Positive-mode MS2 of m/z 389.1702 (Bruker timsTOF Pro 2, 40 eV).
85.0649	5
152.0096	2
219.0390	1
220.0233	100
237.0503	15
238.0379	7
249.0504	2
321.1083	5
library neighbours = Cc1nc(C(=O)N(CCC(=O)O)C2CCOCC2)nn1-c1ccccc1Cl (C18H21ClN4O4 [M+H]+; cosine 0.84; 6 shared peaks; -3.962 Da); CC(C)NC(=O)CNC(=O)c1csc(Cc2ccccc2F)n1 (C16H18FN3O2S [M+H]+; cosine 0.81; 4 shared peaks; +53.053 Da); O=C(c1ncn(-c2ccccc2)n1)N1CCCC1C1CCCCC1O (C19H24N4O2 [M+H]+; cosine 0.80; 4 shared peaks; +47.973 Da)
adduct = [M+H]+
neutral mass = 388.1621
formula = C21H25FN2O2S
smiles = O=C(c1csc(Cc2cccc(F)c2)n1)N(CC1CCCO1)C1CCCC1
